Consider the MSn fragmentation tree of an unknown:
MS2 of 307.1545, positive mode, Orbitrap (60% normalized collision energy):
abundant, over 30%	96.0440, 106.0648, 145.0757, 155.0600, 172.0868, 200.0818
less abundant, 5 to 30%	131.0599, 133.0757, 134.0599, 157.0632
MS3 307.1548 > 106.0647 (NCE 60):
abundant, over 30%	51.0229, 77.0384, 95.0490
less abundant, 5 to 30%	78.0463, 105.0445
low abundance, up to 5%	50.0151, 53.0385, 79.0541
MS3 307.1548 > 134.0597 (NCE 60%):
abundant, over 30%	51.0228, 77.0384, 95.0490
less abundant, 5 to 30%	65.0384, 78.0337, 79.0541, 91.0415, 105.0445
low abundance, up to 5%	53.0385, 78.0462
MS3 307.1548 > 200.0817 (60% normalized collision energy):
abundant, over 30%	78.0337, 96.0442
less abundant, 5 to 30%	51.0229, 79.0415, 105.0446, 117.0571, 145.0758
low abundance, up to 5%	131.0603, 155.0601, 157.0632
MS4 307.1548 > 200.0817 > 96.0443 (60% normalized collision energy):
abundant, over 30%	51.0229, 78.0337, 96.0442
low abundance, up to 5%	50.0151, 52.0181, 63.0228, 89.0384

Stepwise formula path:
C18H19N4O+ -(C11H11N3O)-> C7H8N+
C18H19N4O+ -(C10H11N3)-> C8H8NO+
C18H19N4O+ -(C7H9N)-> C11H10N3O+
How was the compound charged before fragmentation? [M+H]+
Suggest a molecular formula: C18H18N4O
Propose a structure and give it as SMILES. n1cc(C(=O)N(C)c2ccccc2)c(CC)n1-c1ccccn1
What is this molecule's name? 5-ethyl-N-methyl-N-phenyl-1-(2-pyridinyl)-1H-pyrazole-4-carboxamide
